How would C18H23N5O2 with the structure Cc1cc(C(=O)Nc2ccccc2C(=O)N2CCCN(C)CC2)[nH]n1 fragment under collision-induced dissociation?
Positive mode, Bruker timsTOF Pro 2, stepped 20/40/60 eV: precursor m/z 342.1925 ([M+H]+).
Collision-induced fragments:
30-100%:
109.041, 115.124, 228.078
5-30%:
146.025, 342.194
0-5%:
87.093, 120.046
CCS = 178.8
